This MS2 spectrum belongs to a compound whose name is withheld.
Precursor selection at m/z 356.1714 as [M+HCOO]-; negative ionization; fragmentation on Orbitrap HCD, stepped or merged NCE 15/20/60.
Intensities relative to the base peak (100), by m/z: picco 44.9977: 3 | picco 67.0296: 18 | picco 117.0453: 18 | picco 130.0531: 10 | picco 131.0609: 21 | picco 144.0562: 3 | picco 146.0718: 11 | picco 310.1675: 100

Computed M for [M+HCOO]-: 356.1714 - 44.9982 = 311.1732
My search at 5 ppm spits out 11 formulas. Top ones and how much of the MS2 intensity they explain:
C12H21F4N5 -0.4 ppm, 17%
C9H25N7O3S -2.4 ppm, 12%
C17H21N5O -4.5 ppm, 46%
C9H22FN7O4 +4.7 ppm, 17%
Given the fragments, C17H21N5O is the most plausible formula (-4.5 ppm; RDBE 10).
Assign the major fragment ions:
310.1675 C17H20N5O-, loss of formic acid from the adduct (CH2O2)
146.0718 C8H8N3-, loss of C10H14N2O3
144.0562 C8H6N3-, loss of C10H16N2O3
131.0609 C8H7N2-, loss of C10H15N3O3
130.0531 C8H6N2-, loss of C10H16N3O3
117.0453 C7H5N2-, loss of C11H17N3O3
67.0296 C3H3N2-, loss of C15H19N3O3
Identification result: rac-(1R,2R)-2-{[(1H-indazol-7-yl)methyl]amino}-4-[(1H-pyrazol-1-yl)methyl]cyclopentan-1-ol (C17H21N5O) with SMILES OC1CC(Cn2cccn2)CC1NCc1cccc2cn[nH]c12.
